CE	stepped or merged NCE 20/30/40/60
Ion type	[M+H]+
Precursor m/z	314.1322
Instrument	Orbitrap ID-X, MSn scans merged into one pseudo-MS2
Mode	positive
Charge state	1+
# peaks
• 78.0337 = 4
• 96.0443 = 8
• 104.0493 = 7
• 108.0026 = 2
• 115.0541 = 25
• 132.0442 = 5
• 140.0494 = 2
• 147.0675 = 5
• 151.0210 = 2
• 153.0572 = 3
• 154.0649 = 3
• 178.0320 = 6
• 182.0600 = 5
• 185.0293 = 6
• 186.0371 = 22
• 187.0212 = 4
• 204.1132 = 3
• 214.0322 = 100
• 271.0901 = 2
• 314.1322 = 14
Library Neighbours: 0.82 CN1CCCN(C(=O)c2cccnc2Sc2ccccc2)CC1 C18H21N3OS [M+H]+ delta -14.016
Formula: C17H19N3OS
Smiles: CN1CCN(C(=O)c2cccnc2Sc2ccccc2)CC1
